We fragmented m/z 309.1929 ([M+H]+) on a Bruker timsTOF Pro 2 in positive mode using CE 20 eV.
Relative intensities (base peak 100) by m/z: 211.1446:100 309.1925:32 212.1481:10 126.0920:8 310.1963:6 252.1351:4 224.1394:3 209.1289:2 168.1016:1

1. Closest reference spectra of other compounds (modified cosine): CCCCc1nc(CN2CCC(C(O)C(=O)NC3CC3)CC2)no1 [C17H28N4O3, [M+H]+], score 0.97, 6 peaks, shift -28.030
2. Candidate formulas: C12H25FN4O4 (-1.2 ppm), C15H24N4O3 (+2.5 ppm), C9H25N8O2P (+5.9 ppm), C15H24F4N2 (-6.3 ppm), C14H28O7 (+6.9 ppm); 14 CHNOPSFCl formulas within 10 ppm
3. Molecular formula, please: C15H24N4O3
4. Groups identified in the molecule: amide, alcohol, tertiary amine, piperidine
5. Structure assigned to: N-cyclopropyl-2-{1-[(5-ethyl-1,2,4-oxadiazol-3-yl)methyl]piperidin-4-yl}-2-hydroxyacetamide
6. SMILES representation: C(C)c1nc(CN2CCC(C(O)C(=O)NC3CC3)CC2)no1
